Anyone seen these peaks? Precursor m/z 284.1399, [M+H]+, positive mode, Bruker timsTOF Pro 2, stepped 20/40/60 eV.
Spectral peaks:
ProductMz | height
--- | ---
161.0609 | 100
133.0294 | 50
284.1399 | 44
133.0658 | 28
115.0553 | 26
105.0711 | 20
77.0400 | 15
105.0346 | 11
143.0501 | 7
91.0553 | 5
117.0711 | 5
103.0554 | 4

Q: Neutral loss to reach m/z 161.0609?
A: C6H9N3
Q: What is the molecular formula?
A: C16H17N3O2
Q: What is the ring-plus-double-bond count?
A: 10
Q: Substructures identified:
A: amide; benzene ring; imidazole
Q: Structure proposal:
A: O=C(c1ccccc1OC1CC1)N1CC(n2ccnc2)C1
